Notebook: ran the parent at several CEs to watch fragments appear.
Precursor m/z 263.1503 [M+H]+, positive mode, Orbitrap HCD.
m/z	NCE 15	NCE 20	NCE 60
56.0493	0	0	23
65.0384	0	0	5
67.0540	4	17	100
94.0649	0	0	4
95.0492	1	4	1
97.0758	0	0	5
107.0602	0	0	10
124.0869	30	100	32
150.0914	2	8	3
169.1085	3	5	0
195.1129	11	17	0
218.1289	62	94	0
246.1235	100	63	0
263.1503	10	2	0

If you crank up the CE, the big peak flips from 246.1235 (C13H16N3O2+) to 67.0540 (C5H7+).
Q: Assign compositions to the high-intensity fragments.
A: 246.1235 C13H16N3O2+, 218.1289 C12H16N3O+, 195.1129 C10H15N2O2+, 124.0869 C6H10N3+, 107.0602 C6H7N2+, 67.0540 C5H7+, 56.0493 C3H6N+
Q: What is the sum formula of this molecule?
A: C13H18N4O2
Q: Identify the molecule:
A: 2-[(cyclopent-3-en-1-yl)formamido]-2-methyl-3-(1H-pyrazol-1-yl)propanamide
Q: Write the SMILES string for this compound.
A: CC(Cn1cccn1)(NC(=O)C1CC=CC1)C(N)=O
